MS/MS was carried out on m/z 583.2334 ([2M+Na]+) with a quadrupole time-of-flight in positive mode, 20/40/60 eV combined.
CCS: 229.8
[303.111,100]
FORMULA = C17H16N2O2
PRECURSOR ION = C34H32N4NaO4+
FRAGMENTS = 303.111 C17H16N2NaO2+
